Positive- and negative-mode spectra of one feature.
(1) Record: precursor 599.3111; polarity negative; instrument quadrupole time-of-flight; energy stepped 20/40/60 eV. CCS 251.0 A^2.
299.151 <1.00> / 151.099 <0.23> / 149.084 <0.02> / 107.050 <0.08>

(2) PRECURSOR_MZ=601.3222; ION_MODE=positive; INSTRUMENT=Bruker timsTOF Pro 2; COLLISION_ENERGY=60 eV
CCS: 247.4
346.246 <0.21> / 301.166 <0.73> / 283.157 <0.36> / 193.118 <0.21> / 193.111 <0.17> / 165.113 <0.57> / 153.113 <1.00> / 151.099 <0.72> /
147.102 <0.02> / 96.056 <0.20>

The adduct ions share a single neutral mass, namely 300.1592 from 599.3111 as [2M-H]-; 300.1575 from 601.3222 as [2M+H]+.
formula	C16H20N4O2
fragments	from the [2M+H]+ precursor, 301.166 C16H21N4O2+; 283.157 C16H19N4O+; 165.113 C8H13N4+; 153.113 C7H13N4+; 151.099 C7H11N4+
smiles	c1(C2CCN(C(=O)COc3ccc(C)cc3)CC2)nnc[nH]1
